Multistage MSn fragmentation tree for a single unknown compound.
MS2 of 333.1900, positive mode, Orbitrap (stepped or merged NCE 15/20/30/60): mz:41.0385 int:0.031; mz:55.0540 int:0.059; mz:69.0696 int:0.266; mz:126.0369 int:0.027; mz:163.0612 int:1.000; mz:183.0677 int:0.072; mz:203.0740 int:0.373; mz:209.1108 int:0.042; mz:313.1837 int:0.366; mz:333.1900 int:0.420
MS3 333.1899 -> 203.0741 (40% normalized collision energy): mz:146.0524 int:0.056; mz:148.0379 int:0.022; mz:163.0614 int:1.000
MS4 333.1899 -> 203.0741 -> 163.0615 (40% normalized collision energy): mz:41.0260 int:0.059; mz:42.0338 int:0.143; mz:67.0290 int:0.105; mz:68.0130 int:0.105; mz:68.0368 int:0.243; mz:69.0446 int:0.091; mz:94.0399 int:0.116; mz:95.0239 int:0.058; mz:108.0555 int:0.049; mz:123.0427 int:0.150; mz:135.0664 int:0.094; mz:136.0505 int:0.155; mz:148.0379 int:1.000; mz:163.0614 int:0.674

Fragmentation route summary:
C15H24F3N4O+ -(C8H15F)-> C7H9F2N4O+ -(F2H2)-> C7H7N4O+
Q: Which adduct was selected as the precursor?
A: [M+H]+
Q: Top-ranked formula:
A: C15H23F3N4O
Q: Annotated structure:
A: CC(C1CCCCC1)N(C)C(=O)Nc1cn(C)nc1C(F)(F)F
